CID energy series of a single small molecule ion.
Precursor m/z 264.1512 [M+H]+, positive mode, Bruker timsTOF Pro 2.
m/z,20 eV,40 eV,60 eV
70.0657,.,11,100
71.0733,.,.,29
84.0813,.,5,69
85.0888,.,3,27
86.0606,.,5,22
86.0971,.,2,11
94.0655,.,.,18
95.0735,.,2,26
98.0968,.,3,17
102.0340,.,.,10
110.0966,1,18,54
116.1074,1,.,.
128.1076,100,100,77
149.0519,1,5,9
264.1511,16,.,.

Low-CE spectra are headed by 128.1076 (C7H14NO+); high-CE spectra are headed by 70.0657 (C4H8N+).
Question: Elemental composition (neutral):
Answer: C14H18FN3O
Question: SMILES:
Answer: C1(C)CN(Cc2nc3c(F)cccc3[nH]2)CC(C)O1
